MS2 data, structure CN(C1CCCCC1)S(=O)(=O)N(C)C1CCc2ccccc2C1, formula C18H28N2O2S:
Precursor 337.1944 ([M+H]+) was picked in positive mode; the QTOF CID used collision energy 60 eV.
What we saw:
strong (>30%): 91.0550 131.0861
medium (5-30%): 115.0551 116.0626 128.0626 129.0705
weak (<5%): 103.0549 127.0549
